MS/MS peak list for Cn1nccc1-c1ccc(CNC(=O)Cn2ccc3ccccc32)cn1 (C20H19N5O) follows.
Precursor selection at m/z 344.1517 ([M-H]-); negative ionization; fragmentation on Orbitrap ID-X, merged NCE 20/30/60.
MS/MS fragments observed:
344.151 999 C20H18N5O-
116.050 600 C8H6N-
213.077 226 C11H9N4O-
158.072 101 C9H8N3-
41.998 64 CNO-
227.093 23 C12H11N4O-
